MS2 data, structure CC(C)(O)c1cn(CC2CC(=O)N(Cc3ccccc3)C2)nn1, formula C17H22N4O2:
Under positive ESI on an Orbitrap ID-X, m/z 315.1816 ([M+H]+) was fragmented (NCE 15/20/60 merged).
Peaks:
large (above 30% of base peak): [91.0539; 269.1648; 297.1709]
medium (5-30%): [96.0806; 120.0806; 150.0913; 164.1069; 215.1180]
small (below 5%): [55.0540; 81.0570; 84.0440; 94.0648; 98.0597; 110.0597; 122.0961; 188.1069]
